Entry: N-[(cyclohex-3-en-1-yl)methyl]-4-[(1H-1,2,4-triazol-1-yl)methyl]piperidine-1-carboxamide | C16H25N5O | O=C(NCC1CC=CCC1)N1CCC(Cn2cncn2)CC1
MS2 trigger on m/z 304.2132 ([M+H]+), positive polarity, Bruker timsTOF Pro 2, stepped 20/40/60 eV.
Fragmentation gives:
data = [(70.041,0.029,"C2H4N3+"),(79.055,0.053,"C6H7+"),(81.070,0.071,"C6H9+"),(98.097,1.000,"C6H12N+"),(124.076,0.038,"C7H10NO+"),(167.130,0.432,"C8H15N4+"),(193.109,0.473,"C9H13N4O+"),(235.181,0.055,"C14H23N2O+"),(304.214,0.161,"C16H26N5O+")]
Collision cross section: 175.2
